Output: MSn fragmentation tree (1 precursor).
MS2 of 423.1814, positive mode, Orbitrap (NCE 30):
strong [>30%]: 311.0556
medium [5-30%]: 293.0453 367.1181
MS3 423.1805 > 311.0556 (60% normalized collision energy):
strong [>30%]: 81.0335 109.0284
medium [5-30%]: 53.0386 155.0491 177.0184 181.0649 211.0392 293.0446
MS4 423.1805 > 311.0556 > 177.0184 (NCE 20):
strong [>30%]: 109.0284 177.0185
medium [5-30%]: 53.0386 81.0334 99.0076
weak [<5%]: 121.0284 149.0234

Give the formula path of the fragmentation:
C25H27O6+ -(C8H16)-> C17H11O6+
Adduct	[M+H]+
Formula	C25H26O6
Class	Isoflavans
Smiles	CC(C)=CCc1c(O)c(CC=C(C)C)c2occ(-c3ccc(O)cc3O)c(=O)c2c1O
Name	8-prenylluteone
